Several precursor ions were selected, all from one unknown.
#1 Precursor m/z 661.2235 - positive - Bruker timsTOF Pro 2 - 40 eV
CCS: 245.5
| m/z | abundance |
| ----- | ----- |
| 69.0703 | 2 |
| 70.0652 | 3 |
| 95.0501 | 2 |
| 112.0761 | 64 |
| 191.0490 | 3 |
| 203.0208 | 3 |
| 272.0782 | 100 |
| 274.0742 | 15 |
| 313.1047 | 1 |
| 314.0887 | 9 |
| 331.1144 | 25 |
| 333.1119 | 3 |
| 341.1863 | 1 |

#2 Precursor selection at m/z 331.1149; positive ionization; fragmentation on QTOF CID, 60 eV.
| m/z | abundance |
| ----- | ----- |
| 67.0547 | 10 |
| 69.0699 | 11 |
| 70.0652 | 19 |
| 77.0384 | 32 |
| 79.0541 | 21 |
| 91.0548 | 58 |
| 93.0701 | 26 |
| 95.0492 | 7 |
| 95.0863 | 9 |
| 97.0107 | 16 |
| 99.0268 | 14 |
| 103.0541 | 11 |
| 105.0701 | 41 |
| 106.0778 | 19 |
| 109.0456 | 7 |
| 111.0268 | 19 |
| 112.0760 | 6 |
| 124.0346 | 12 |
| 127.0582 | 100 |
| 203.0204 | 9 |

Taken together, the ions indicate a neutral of 330.1081 from 661.2235 as [2M+H]+; 330.1076 from 331.1149 as [M+H]+.
Identify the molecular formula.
C14H22N2O3S2
Interpreted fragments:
from the [2M+H]+ precursor, 331.1144 C14H23N2O3S2+, 314.0887 C14H20NO3S2+, 272.0782 C12H18NO2S2+, 112.0761 C6H10NO+
Tentative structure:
CC(C)(C)c1ccc(S(=O)(=O)NC2(CC(N)=O)CCC2)s1
